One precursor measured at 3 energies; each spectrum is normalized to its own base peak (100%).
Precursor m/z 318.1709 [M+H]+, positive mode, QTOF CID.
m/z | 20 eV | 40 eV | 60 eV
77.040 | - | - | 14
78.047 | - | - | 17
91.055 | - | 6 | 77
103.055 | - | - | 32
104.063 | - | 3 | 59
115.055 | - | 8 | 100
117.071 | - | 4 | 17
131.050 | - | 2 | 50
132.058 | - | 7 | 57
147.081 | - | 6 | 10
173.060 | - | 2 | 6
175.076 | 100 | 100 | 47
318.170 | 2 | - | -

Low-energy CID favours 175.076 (C11H11O2+), whereas high-energy CID favours 115.055 (C9H7+).
Determine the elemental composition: C18H23NO4. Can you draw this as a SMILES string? C1CC1c1cc(C(=O)N2CCCC2C(=O)OCC)ccc1OC.
